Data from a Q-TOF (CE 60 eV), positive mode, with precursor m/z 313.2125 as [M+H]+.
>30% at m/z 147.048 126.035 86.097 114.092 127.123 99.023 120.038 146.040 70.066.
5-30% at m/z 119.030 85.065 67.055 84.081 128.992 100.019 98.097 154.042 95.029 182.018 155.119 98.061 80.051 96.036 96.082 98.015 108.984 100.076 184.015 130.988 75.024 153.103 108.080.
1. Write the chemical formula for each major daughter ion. 127.123 C7H15N2+; 114.092 C6H12NO+; 98.097 C6H12N+; 86.097 C5H12N+; 85.065 C5H9O+; 84.081 C5H10N+; 70.066 C4H8N+; 67.055 C5H7+
2. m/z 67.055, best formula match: C5H7+
3. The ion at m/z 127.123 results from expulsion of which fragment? C9H14O4
4. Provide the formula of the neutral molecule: C16H28N2O4
5. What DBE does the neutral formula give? 4
6. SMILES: CC(OCC1CCCO1)C(=O)N1C(C)C(=O)N(C)C(C)C1C
7. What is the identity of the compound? 1,3,5,6-tetramethyl-4-{2-[(oxolan-2-yl)methoxy]propanoyl}piperazin-2-one
